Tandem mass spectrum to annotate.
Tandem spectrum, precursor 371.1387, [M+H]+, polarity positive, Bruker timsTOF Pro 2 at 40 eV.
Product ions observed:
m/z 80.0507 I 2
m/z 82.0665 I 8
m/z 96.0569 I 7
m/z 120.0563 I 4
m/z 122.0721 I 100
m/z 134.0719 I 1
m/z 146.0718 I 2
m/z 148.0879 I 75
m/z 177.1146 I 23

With [M+H]+ as the ion type, we get M = 371.1387 - 1.0073 = 370.1314.
Mass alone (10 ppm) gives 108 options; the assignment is C18H19ClN6O, error +1.4 ppm, RDBE 12.
Peak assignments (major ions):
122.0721 C6H8N3+, loss of C12H12ClN3O
120.0563 C6H6N3+, loss of C12H14ClN3O
96.0569 C4H6N3+, loss of C14H14ClN3O
82.0665 C5H8N+, loss of C13H12ClN5O
Our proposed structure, Clc1ccc(-c2noc(CCN3CCN(c4cccnn4)CC3)n2)cc1, matches the formula C18H19ClN6O.
